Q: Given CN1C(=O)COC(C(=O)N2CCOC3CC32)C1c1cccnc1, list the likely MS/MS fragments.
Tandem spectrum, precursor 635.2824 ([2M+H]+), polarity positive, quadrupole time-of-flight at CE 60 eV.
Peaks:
peak_mz;height [%];assignment
161.073;30;
191.080;11;C10H11N2O2+
202.098;8;C11H12N3O+
318.146;100;C16H20N3O4+
